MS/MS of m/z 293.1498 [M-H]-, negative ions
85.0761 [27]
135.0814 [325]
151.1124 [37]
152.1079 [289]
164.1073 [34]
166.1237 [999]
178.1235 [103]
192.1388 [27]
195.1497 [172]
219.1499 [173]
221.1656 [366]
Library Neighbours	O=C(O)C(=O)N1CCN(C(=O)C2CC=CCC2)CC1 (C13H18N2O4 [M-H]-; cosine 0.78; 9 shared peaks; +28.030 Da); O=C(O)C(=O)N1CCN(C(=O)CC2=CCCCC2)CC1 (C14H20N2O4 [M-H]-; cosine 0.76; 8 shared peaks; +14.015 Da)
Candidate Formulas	C10H23ClN6O2 (-0.1 ppm), C15H22N2O4 (-3.0 ppm), C18H21F3 (-8.4 ppm), C16H20F2N2O (+9.2 ppm); 22 CHNOPSFCl formulas within 10 ppm
Formula	C15H22N2O4
Precursor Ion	C15H21N2O4-
Smiles	O=C(O)C(=O)N1CCN(C(=O)CC2CC3CCC2C3)CC1
Name	2-[4-(2-{bicyclo[2.2.1]heptan-2-yl}acetyl)piperazin-1-yl]-2-oxoacetic acid
Instrument	Bruker timsTOF Pro 2
Collision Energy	40 eV
Ccs	182.3
